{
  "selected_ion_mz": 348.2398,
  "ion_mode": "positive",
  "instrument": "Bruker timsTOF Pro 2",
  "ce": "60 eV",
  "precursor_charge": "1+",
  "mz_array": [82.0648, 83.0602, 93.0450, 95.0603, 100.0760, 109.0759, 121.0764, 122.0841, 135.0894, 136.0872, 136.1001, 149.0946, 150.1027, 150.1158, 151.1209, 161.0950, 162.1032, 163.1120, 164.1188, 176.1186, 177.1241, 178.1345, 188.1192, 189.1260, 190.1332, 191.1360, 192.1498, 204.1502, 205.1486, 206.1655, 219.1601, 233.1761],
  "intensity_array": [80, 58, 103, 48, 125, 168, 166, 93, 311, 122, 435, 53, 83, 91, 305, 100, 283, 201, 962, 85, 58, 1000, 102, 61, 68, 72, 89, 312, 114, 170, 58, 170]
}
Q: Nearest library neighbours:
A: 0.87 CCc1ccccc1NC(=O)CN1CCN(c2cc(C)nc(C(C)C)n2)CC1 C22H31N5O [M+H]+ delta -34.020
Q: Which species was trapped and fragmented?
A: [M+H]+
Q: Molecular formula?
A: C18H29N5O2
Q: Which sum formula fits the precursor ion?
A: C18H30N5O2+
Q: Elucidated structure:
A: Cc1cc(N2CCN(CC(=O)N3CCOCC3)CC2)nc(C(C)C)n1
Q: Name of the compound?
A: 2-{4-[6-methyl-2-(propan-2-yl)pyrimidin-4-yl]piperazin-1-yl}-1-(morpholin-4-yl)ethan-1-one
